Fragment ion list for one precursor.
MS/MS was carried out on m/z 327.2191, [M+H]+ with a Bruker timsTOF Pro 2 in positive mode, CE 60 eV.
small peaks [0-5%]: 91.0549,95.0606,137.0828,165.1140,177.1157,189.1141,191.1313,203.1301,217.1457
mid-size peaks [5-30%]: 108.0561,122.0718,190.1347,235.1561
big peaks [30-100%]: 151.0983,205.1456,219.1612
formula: C19H26N4O
smiles: CN(C)c1nccc(N2CCC(CO)(Cc3ccccc3)CC2)n1
